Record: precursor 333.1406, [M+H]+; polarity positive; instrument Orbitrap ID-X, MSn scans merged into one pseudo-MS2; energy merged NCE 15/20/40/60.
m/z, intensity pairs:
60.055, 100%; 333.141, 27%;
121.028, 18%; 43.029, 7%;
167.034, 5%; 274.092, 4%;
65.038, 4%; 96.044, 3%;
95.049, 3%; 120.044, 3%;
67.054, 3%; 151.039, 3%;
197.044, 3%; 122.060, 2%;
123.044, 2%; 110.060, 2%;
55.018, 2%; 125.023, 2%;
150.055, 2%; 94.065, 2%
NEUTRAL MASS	332.1332
PRECURSOR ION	C12H21N4O7+
FRAGMENTS	274.092 C11H16NO7+; 167.034 C8H7O4+; 96.044 C5H6NO+; 60.055 CH6N3+; 43.029 CH3N2+
FORMULA	C12H20N4O7
RDBE	5
CLASS	Carboxylic acid derivatives
GROUPS	carboxylic acid, amide, alcohol, guanidine
NAME	Zanamivir
SMILES	CC(=O)NC1C(N=C(N)N)C=C(C(=O)O)OC1C(O)C(O)CO
